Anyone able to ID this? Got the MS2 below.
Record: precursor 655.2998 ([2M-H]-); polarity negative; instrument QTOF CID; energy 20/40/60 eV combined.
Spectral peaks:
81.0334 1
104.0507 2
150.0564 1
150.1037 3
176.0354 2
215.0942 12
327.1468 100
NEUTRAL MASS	328.1535
PRECURSOR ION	C34H39N8O6-
FRAGMENTS	327.1468 C17H19N4O3-, 215.0942 C11H11N4O-, 150.1037 C8H12N3-
FORMULA	C17H20N4O3
RDBE	10
GROUPS	carboxylic acid, urea, benzene ring, pyrazole
SMILES	O=C(O)c1ccc(CNC(=O)Nc2cnn(C(C)C3CC3)c2)cc1
